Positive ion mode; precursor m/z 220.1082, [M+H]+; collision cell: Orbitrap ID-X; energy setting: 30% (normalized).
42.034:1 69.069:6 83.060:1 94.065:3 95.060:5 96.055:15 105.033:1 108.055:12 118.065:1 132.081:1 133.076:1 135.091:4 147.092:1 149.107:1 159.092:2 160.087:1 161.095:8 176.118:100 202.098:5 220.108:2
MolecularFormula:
C11H13N3O2
Which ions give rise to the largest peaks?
202.098 C11H12N3O+; 176.118 C10H14N3+; 161.095 C9H11N3+
Propose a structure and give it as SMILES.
OC(=O)c1cc(C)n(-c2cnn(C)c2)c1C
